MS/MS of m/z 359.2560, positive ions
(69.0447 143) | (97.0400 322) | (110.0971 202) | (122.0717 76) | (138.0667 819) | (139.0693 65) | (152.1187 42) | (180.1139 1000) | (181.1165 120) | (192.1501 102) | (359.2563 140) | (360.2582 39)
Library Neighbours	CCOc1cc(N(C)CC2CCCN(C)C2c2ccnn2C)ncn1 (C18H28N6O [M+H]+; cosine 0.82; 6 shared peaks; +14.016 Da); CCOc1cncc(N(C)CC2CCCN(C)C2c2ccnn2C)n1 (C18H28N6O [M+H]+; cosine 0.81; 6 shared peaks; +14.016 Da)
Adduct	[M+H]+
Candidate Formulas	C19H30N6O (+1.7 ppm), C16H34N6OS (-7.7 ppm), C11H31FN8O4 (+9.8 ppm); 19 CHNOPSFCl formulas within 10 ppm
Formula	C19H30N6O
Precursor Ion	C19H31N6O+
Fragments	180.1139 C9H14N3O+, 138.0667 C6H8N3O+, 110.0971 C7H12N+, 97.0400 C4H5N2O+, 69.0447 C3H5N2+
Smiles	CC(C)Oc1nccnc1N(C)CC1CCCN(C)C1c1cncn1C
Instrument	Bruker timsTOF Pro 2
Collision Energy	20/40/60 eV combined
Ccs	180.8
